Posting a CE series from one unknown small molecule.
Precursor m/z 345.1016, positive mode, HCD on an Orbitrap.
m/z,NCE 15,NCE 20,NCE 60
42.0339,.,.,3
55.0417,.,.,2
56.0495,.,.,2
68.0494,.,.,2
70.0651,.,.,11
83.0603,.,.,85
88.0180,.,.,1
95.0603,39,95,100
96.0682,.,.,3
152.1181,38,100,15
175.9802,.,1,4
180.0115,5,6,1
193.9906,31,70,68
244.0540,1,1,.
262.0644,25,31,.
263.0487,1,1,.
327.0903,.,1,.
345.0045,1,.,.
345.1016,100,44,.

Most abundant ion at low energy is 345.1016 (C16H17N4O3S+); at high energy it is 95.0603 (C5H7N2+).
How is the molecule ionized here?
[M+H]+
Give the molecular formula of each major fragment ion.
193.9906 C8H4NO3S+; 152.1181 C8H14N3+; 95.0603 C5H7N2+; 83.0603 C4H7N2+; 70.0651 C4H8N+
What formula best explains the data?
C16H16N4O3S
Candidate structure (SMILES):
Cn1nccc1CN(C(=O)c1cc2scc(C(=O)O)c2[nH]1)C1CC1
